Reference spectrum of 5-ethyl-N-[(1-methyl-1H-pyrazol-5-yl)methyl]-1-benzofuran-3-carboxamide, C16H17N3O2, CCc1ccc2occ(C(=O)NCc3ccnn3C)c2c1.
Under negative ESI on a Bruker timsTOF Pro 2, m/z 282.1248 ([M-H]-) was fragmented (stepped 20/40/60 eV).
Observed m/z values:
108.0569 2,
130.0423 65,
145.0657 100,
239.1197 2,
282.1257 32
CCS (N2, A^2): 170.2
